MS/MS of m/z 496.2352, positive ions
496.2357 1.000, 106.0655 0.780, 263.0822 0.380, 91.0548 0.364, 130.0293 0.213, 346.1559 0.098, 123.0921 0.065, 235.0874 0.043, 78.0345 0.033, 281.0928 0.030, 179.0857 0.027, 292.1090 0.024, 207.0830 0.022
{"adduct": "[M+H]+", "formula": "C29H29N5O3", "smiles": "O=C(NCCc1ccccn1)C1CCN(C(=O)c2nn(Cc3ccccc3)c(=O)c3ccccc23)CC1", "instrument": "Bruker timsTOF Pro 2", "collision_energy": "20/40/60 eV combined", "ccs": "210.6"}
